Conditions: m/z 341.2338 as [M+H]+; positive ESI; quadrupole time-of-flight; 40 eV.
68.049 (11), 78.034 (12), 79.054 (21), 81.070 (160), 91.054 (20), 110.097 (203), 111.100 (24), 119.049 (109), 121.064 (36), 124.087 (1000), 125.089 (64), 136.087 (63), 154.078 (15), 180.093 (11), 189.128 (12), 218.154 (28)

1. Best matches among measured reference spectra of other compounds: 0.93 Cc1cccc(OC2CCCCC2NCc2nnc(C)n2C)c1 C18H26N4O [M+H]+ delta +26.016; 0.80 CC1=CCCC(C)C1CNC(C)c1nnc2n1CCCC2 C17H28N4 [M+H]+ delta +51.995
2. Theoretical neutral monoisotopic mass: 340.2263
3. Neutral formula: C20H28N4O
4. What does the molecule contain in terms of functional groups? secondary amine; benzene ring
5. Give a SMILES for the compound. Cc1cccc(OC2CCCCC2NCc2nnc(C3CC3)n2C)c1
